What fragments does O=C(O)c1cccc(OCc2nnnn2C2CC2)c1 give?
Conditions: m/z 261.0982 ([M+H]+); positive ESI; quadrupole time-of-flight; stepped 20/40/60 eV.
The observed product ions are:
strong (>30%): 160.0409 243.0872
medium (5-30%): 77.0385 79.0550 95.0607 123.0439 151.0392
CCS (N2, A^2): 219.9
